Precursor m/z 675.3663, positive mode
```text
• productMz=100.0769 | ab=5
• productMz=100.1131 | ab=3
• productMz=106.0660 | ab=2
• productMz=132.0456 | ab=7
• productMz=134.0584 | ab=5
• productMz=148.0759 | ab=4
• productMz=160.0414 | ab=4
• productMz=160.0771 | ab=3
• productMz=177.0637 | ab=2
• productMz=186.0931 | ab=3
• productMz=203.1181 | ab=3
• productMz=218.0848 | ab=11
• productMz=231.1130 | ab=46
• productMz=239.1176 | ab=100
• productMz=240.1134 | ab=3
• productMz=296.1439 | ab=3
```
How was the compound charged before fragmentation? [2M+H]+
Monoisotopic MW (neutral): 337.1790
What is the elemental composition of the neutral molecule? C20H23N3O2
For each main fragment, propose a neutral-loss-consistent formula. 231.1130 C13H15N2O2+; 186.0931 C12H12NO+; 160.0414 C9H6NO2+; 148.0759 C9H10NO+; 132.0456 C8H6NO+; 100.0769 C5H10NO+
Enter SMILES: CN(C(=O)c1cccc(NCC(=O)NCC2CC2)c1)c1ccccc1
Instrument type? Bruker timsTOF Pro 2
CE: 60 eV
Collision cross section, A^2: 262.7
